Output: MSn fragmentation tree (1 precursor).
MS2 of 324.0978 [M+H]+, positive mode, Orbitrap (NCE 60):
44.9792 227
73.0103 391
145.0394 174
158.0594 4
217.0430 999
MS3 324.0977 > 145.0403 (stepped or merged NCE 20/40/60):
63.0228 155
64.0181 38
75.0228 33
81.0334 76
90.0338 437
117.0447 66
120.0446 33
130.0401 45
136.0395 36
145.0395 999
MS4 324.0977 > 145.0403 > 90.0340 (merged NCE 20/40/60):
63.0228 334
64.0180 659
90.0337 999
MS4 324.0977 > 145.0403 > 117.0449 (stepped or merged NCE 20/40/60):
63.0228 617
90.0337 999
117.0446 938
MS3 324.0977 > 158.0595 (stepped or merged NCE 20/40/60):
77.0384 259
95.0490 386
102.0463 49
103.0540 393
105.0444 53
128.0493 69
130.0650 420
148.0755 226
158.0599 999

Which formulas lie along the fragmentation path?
C15H16F2N3OS+ -(C7H11F2NS)-> C8H5N2O+ -(C2HNO)-> C6H4N+
C15H16F2N3OS+ -(C7H11F2NS)-> C8H5N2O+ -(CO)-> C7H5N2+
C15H16F2N3OS+ -(C5H8F2N2S)-> C10H8NO+
FORMULA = C15H15F2N3OS
NAME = 3,3-difluoro-N-[4-(4-methyl-1,3-thiazol-2-yl)phenyl]pyrrolidine-1-carboxamide
SMILES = Cc1csc(-c2ccc(NC(=O)N3CCC(F)(F)C3)cc2)n1
